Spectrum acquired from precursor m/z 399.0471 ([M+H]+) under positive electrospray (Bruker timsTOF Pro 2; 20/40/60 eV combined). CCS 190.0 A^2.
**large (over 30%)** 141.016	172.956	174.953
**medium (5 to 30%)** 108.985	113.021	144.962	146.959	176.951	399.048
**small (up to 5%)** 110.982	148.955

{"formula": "C18H14Cl2F2N2O2", "smiles": "c1ccc(C(=O)N2CCN(C(=O)c3cc(F)ccc3F)CC2)c(Cl)c1Cl", "name": "1-(2,3-dichlorobenzoyl)-4-(2,5-difluorobenzoyl)piperazine"}
